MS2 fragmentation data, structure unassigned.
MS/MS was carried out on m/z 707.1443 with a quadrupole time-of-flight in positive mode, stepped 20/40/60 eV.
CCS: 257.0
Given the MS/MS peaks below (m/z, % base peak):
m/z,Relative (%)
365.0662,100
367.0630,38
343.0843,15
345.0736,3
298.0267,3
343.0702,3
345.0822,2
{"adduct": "[2M+Na]+", "neutral_mass": "342.0771", "precursor_ion": "C36H30Cl2N4NaO6+", "fragments": "365.0662 C18H15ClN2NaO3+", "formula": "C18H15ClN2O3", "rdbe": "12", "groups": "amide; benzene ring; furan; aryl chloride", "smiles": "CN(C)C(=O)c1ccc(Cl)c(NC(=O)c2cc3ccccc3o2)c1", "name": "N-[2-chloro-5-(dimethylcarbamoyl)phenyl]-1-benzofuran-2-carboxamide"}
